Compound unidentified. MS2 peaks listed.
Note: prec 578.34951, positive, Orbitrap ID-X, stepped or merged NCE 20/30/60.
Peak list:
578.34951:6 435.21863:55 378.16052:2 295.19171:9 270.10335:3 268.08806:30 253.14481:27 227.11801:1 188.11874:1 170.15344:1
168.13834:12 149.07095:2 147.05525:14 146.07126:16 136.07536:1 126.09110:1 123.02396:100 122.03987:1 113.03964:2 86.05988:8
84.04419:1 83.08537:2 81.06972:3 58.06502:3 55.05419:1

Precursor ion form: [M+H]+
Empirical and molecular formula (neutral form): C33H44FN5O3
Compute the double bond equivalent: 14
What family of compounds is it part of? Benzoic acids and derivatives
Resolved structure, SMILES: CC(C)NC(=O)C1CCC(n2c(NC(=O)c3ccc(F)cc3)nc3ccc(CN4CCC(C(C)(C)O)CC4)cc32)CC1
Can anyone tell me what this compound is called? Belizatinib
